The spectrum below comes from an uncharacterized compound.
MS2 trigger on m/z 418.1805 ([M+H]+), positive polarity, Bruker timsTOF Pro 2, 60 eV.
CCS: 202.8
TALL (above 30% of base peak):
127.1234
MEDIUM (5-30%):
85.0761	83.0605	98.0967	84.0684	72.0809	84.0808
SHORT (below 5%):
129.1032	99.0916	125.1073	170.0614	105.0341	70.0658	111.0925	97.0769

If [M+H]+ is correct, the neutral compound is 418.1805 - 1.0073 = 417.1732 Da.
Of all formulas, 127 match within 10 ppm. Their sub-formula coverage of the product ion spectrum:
C14H24F5N7S -0.4 ppm, 100%
C13H27Cl2F2N9 -0.6 ppm, 100%
C22H23N7S -0.8 ppm, 100%
C21H27N3O4S +2.4 ppm, 100%
C24H24ClN5 +2.9 ppm, 100%
Both C21H27N3O4S and C22H23N7S annotate the same product ions, yet the formula is C21H27N3O4S (+2.4 ppm, RDBE 10).
The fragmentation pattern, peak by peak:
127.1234 C7H15N2+, loss of C14H13NO4S
98.0967 C6H12N+, loss of C15H16N2O4S
85.0761 C4H9N2+, loss of C17H19NO4S
84.0684 C4H8N2+, loss of C17H20NO4S
83.0605 C4H7N2+, loss of C17H21NO4S
Parts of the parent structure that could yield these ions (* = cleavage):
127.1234 *C(CC)N1CCN(*)CC1
85.0761 *N1CCN(*)CC1
84.0684 *N1CCN(*)CC1
83.0605 *N1CCN(*)CC1
Match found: C21H27N3O4S / CCC(CO)N1CCN(S(=O)(=O)c2cccc(C(=O)Nc3ccccc3)c2)CC1
Other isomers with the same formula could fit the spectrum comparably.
